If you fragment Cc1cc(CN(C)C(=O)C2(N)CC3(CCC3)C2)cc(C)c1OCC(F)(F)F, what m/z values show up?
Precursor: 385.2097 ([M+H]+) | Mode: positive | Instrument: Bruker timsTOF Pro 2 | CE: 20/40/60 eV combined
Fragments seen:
| m/z | rel. int. |
|---|---|
| 91.055 | 53 |
| 106.078 | 53 |
| 134.073 | 94 |
| 217.084 | 999 |
Ion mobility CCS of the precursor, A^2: 194.8
